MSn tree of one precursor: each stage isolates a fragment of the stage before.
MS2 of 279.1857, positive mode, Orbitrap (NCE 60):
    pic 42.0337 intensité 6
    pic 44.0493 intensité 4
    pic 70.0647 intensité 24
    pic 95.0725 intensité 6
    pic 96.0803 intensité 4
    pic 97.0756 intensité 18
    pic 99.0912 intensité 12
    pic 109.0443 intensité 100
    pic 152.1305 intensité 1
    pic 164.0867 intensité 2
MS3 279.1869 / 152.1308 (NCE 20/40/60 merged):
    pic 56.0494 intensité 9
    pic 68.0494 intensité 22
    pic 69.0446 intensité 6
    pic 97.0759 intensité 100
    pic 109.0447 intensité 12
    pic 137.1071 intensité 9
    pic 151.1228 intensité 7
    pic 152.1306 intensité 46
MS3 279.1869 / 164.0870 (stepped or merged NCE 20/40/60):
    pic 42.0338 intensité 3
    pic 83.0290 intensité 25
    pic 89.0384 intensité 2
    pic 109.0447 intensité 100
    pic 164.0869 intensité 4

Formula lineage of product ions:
C16H24FN2O+, minus C7H8FO gives C9H16N2+
C16H24FN2O+, minus C6H13NO gives C10H11FN+
1. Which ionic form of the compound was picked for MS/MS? [M+H]+
2. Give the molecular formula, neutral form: C16H23FN2O
3. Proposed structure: OC(CN1CCN(Cc2ccccc2F)CC1)C1CC1
